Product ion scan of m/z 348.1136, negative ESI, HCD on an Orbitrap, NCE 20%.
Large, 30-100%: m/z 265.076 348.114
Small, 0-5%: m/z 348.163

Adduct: [M-H]-
Candidate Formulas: C15H19N5O3S (0.0 ppm), C9H18F3N5O6 (-0.1 ppm), C15H17ClFN7 (-2.6 ppm), C10H23NO12 (-3.3 ppm), C12H17F6N3O2 (-4.6 ppm); 41 CHNOPSFCl formulas within 5 ppm
Formula: C15H19N5O3S
Fragments: 265.076 C11H13N4O2S-
Groups: sulfonamide, urea, pyridine, piperazine
Smiles: C=CCNC(=O)N1CCN(S(=O)(=O)c2c[nH]c3ncccc23)CC1
